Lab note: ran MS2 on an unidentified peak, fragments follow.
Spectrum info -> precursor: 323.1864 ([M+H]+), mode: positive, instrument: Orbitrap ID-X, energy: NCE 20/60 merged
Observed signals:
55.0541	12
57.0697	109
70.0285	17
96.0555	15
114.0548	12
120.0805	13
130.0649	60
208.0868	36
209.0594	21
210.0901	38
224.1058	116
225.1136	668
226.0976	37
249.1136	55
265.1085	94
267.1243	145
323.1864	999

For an [M+H]+ ion, the uncharged species has mass 323.1864 - 1.0073 = 322.1791 Da.
13 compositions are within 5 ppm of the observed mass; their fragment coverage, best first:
C19H22N4O -0.7 ppm, 99%
C11H26N6O3S +1.3 ppm, 93%
C15H27FO6 -0.1 ppm, 85%
Formula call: C19H22N4O | -0.7 ppm | RDBE 11
Observed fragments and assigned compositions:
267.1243 C15H15N4O+, loss of butene (C4H8)
265.1085 C15H13N4O+, loss of C4H10
249.1136 C15H13N4+, loss of C4H10O
225.1136 C13H13N4+, loss of C6H10O
208.0868 C13H10N3+, loss of C6H13NO
57.0697 C4H9+, loss of C15H14N4O; butyl cation
Explained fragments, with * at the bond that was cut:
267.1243 *CC(=O)Nc1cccc(-c2nc3ncccn3c2C)c1
265.1085 *CC(=O)Nc1cccc(-c2nc3ncccn3c2C)c1
225.1136 *Nc1cccc(-c2nc3ncccn3c2C)c1
208.0868 *c1cccc(-c2nc3ncccn3c2C)c1
Structure: Cc1c(-c2cccc(NC(=O)CC(C)(C)C)c2)nc2ncccn12 (C19H22N4O).
